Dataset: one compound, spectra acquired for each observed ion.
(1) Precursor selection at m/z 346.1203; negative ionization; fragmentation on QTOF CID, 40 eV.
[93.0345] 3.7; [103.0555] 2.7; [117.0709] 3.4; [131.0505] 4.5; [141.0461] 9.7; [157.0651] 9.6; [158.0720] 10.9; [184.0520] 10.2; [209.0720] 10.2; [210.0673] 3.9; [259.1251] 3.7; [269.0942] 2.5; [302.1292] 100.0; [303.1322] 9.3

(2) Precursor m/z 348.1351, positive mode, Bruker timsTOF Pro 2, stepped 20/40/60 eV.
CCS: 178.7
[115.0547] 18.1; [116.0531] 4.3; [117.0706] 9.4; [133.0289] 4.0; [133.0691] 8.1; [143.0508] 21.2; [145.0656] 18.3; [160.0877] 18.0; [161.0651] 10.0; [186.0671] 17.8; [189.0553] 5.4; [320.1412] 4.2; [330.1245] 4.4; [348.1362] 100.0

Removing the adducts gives 347.1276 from 346.1203 as [M-H]-, 347.1278 from 348.1351 as [M+H]+.
{"formula": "C20H17N3O3", "fragments": "from the [M-H]- precursor, 302.1292 C19H16N3O-, 209.0720 C13H9N2O-, 184.0520 C10H6N3O-, 158.0720 C9H8N3-, 141.0461 C9H5N2-", "name": "3-methyl-1-oxo-N-(1-phenyl-1H-pyrazol-5-yl)-3,4-dihydro-1H-2-benzopyran-3-carboxamide", "smiles": "CC1(C(=O)Nc2ccnn2-c2ccccc2)Cc2ccccc2C(=O)O1"}
